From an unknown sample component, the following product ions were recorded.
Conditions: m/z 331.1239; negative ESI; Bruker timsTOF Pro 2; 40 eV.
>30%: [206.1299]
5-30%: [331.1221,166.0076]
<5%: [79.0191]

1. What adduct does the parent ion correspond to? [M-H]-
2. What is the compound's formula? C16H20N4O2S
3. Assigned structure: C1C2CCCCC2N(C(=O)Nc2nnc(-c3ccco3)s2)C1C
